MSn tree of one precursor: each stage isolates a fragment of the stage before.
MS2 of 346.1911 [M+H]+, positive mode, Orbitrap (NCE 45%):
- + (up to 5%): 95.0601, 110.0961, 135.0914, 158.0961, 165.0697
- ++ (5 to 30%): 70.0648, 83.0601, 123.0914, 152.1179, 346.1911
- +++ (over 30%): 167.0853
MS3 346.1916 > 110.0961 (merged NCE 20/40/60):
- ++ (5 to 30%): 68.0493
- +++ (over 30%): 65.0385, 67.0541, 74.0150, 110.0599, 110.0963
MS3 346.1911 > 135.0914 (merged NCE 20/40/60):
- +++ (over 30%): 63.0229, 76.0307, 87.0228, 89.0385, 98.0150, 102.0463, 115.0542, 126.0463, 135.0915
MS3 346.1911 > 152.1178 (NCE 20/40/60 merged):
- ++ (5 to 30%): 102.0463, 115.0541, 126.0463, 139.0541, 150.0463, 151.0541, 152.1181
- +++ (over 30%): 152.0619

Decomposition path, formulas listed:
C22H24N3O+ -(C14H13NO)-> C8H11N2+
C22H24N3O+ -(C14H10O)-> C8H14N3+
Composition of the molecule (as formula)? C22H23N3O
Which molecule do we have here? 1-{3-[(2-methyl-1H-imidazol-1-yl)methyl]azetidin-1-yl}-2,2-diphenylethan-1-one
Elucidated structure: Cc1nccn1CC1CN(C(=O)C(c2ccccc2)c2ccccc2)C1
